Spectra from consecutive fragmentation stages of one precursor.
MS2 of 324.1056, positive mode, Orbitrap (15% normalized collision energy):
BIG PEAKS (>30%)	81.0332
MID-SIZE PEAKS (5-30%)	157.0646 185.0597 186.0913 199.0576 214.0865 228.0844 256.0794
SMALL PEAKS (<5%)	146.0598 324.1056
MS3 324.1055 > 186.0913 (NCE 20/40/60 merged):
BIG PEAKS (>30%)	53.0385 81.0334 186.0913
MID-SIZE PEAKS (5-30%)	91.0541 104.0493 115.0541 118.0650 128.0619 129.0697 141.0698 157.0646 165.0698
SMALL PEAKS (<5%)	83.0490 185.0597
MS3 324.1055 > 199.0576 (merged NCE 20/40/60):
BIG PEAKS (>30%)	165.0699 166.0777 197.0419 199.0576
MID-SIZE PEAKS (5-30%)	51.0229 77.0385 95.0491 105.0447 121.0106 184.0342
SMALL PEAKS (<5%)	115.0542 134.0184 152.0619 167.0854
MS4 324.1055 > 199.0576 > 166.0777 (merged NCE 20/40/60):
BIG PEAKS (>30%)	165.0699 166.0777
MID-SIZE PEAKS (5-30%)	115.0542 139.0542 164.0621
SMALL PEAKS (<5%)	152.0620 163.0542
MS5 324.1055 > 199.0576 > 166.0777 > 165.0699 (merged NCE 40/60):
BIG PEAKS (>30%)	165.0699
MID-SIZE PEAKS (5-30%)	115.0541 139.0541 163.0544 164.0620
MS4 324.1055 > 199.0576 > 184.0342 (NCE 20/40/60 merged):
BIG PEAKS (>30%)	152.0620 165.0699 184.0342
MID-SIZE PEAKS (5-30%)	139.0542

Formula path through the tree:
C19H18NO2S+ -(C7H6OS)-> C12H12NO+
C19H18NO2S+ -(C6H7NO2)-> C13H11S+ -(HS)-> C13H10+ -(H)-> C13H9+
C19H18NO2S+ -(C6H7NO2)-> C13H11S+ -(CH3)-> C12H8S+
Adduct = [M+H]+
Formula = C19H17NO2S
Smiles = O=C(NCc1ccco1)C(Sc1ccccc1)c1ccccc1
